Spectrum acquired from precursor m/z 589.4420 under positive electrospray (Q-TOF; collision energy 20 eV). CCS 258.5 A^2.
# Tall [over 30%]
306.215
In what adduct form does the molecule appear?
[2M+Na]+
Mass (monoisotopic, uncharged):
283.2260
Provide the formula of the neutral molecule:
C15H29N3O2
